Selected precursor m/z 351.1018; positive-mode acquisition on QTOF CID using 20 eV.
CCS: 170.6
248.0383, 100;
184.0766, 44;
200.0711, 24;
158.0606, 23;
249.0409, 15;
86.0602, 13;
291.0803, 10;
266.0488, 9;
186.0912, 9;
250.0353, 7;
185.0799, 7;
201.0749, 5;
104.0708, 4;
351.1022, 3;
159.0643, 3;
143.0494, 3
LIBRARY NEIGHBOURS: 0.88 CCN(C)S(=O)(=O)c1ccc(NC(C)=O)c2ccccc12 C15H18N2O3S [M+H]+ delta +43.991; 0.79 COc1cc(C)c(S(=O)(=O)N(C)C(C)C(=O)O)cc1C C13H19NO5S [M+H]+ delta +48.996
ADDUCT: [M+H]+
NEUTRAL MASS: 350.0936
FORMULA: C16H18N2O5S
FRAGMENTS: 248.0383 C12H10NO3S+; 184.0766 C12H10NO+; 86.0602 C4H8NO+
SMILES: CC(=O)Nc1ccc(S(=O)(=O)N(C)CCC(=O)O)c2ccccc12
